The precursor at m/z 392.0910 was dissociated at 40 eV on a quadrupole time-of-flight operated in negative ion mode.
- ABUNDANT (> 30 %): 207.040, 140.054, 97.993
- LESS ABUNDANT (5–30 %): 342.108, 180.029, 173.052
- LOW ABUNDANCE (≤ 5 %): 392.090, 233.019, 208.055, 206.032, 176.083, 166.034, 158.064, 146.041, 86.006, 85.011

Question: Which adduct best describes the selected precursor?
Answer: [M-H]-
Question: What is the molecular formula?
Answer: C18H20FN3O2S2
Question: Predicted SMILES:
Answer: O=C(Nc1ncc(Cc2ccc(F)cc2)s1)N1CCC2CCC(C1)S2=O
